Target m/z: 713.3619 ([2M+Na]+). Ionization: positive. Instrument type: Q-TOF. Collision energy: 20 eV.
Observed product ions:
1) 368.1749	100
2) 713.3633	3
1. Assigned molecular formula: C19H24FN3O2
2. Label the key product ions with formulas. 368.1749 C19H24FN3NaO2+
